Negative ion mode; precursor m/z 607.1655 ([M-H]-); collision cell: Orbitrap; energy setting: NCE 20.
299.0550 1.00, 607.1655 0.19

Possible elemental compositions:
C26H22F6N8O3 (+1.4 ppm), C20H33F5O15 (-1.9 ppm), C28H32O15 (-2.2 ppm), C24H43Cl2O9PS (-2.4 ppm), C28H30Cl2N10S (-4.1 ppm); 469 CHNOPSFCl formulas within 5 ppm
Which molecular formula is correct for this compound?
C28H32O15
Which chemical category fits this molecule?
Flavonoid glycosides
Natural-product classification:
Shikimates and Phenylpropanoids / Flavonoids
Annotation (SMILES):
Oc1cc(-c2cc(=O)c3c(O)cc(OC4OC(COC5OC(C)C(O)C(O)C5O)C(O)C(O)C4O)cc3o2)ccc1OC
Name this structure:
diosmin
Where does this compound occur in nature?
Citrus reticulata, Citrus deliciosa and others
